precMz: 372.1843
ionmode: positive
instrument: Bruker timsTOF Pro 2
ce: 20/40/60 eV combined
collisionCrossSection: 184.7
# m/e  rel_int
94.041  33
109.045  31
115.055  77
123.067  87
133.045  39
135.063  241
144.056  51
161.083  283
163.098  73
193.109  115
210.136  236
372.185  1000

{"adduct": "[M+H]+", "precursor_ion": "C19H23FN5O2+", "diagnostic_ions": "109.045 = fluorobenzyl", "formula": "C19H22FN5O2", "rdbe": "11", "groups": "amide, methoxy, aniline nitrogen, benzene ring, pyrrolidine, pyrimidine, aryl fluoride", "smiles": "C(=CCC(=O)NC1CN(c2ccnc(N)n2)CC1OC)c1ccccc1F"}
